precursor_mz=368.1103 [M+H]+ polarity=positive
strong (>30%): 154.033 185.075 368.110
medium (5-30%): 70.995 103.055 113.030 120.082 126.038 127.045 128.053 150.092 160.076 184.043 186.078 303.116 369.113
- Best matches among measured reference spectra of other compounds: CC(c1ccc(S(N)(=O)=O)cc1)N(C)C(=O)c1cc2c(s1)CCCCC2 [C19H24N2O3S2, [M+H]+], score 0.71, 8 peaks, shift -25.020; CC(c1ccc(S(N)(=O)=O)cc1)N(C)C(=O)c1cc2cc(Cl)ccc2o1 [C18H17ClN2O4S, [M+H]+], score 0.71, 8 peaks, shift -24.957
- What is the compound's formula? C16H21N3O3S2
- What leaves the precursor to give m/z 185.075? C8H9NO2S
- Connectivity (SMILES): CCc1nc(C)c(C(=O)N(C)C(C)c2ccc(S(N)(=O)=O)cc2)s1
- Proposed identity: 2-ethyl-N,4-dimethyl-N-[1-(4-sulfamoylphenyl)ethyl]-1,3-thiazole-5-carboxamide
- Instrument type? Bruker timsTOF Pro 2
- Energy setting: 20/40/60 eV combined
- CCS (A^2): 174.7
